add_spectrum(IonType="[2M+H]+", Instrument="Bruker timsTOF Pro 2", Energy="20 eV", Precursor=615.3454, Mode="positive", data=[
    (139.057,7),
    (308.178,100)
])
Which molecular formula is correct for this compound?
C16H22FN3O2
Any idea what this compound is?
8-amino-N-[(3-fluoro-4-methoxyphenyl)methyl]-6-azaspiro[3.4]octane-6-carboxamide
Structure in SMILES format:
COc1ccc(CNC(=O)N2CC(N)C3(CCC3)C2)cc1F
